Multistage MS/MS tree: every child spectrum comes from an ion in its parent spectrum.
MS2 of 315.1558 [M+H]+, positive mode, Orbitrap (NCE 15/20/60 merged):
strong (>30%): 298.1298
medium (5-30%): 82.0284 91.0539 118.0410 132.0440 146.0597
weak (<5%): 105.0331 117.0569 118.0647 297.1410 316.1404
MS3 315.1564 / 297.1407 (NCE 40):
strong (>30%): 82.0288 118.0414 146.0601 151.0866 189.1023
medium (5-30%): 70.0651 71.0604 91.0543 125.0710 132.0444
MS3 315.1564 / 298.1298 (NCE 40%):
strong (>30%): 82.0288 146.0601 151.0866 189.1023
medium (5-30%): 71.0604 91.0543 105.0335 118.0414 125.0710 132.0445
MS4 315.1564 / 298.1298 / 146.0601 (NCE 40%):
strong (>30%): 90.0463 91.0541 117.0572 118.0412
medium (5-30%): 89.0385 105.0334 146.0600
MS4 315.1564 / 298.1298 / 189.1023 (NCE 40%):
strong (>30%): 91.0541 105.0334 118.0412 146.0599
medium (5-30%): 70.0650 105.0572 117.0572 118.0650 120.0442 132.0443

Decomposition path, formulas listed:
C15H19N6O2+, minus H3N gives C15H16N5O2+, minus C6H8N4O gives C9H8NO+
C15H19N6O2+, minus H3N gives C15H16N5O2+, minus C4H3N3O gives C11H13N2O+
1. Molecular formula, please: C15H18N6O2
2. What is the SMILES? Cn1nncc1C(=O)N1CCN(c2ccc(C(N)=O)cc2)CC1
